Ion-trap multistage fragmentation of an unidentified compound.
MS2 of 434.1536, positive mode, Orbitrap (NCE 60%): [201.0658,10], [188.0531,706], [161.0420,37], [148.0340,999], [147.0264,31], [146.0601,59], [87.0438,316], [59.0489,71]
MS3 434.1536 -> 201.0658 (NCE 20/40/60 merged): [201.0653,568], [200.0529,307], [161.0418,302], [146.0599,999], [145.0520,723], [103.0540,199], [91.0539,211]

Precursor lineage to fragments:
C24H24N3O3S+ -(C13H15NOS)-> C11H9N2O2+
State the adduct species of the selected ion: [M+H]+
Q: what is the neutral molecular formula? C24H23N3O3S
Proposed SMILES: Cc1ccc(-c2csc(Cn3nc(CC4OCCCO4)c4ccccc4c3=O)n2)cc1
Which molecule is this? PHT-7.3
